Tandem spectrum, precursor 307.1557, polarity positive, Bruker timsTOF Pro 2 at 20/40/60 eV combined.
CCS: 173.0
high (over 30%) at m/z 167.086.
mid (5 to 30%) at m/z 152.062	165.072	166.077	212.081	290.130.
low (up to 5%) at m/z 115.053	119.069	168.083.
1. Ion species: [M+H]+
2. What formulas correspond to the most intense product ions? 290.130 C18H16N3O+, 167.086 C13H11+, 165.072 C13H9+
3. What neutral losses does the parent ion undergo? H3N (ammonia) to 290.130
4. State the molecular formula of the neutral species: C18H18N4O
5. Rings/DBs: 12
6. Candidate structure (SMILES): Cn1ccc(NC(=O)NC(c2ccccc2)c2ccccc2)n1
